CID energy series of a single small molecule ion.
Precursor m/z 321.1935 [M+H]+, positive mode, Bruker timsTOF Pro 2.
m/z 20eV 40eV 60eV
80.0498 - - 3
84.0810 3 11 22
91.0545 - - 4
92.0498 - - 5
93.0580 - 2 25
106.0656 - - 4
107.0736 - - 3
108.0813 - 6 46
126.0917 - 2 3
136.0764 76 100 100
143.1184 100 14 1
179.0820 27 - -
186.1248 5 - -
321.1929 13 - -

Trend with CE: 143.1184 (C7H15N2O+) dominant early, 136.0764 (C8H10NO+) dominant late.
Assigned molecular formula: C16H24N4O3
Report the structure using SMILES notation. CC(=O)NC1CCCN(C(=O)NCc2c(C)cc(C)[nH]c2=O)C1
